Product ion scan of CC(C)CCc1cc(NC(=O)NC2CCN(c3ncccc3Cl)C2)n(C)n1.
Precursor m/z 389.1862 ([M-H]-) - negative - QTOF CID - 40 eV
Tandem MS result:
166.1349: 100
151.1117: 42
164.1192: 9
CCS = 211.0
